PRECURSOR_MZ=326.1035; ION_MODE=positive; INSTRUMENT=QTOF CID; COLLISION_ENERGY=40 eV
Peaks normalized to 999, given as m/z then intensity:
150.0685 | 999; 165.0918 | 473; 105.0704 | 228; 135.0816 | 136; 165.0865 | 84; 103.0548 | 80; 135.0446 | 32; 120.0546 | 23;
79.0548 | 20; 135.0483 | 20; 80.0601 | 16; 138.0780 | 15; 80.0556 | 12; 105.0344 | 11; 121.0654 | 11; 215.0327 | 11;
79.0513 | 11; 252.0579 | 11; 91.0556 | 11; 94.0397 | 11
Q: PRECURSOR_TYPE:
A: [M+Na]+
Q: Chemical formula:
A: C13H21NO5S
Q: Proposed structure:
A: COCCS(=O)(=O)NC(C)c1cc(OC)ccc1OC
Q: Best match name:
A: N-[1-(2,5-dimethoxyphenyl)ethyl]-2-methoxyethane-1-sulfonamide
